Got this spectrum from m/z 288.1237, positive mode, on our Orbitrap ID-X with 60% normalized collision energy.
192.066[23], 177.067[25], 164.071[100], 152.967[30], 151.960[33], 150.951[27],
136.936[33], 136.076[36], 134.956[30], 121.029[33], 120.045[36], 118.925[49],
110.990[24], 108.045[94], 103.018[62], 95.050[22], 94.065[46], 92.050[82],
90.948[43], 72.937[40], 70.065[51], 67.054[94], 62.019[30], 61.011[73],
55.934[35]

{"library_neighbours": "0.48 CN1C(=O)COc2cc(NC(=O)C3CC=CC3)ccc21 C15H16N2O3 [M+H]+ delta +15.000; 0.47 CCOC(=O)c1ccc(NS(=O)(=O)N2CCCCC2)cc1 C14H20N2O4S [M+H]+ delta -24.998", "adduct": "[M+H-H2O]+", "formula": "C16H19NO5", "precursor_ion": "C16H18NO4+", "fragments": "164.071 C9H10NO2+; 108.045 C6H6NO+; 67.054 C5H7+", "smiles": "CCOC(=O)c1ccc(NC(=O)C2CCC(C(=O)O)C2)cc1"}
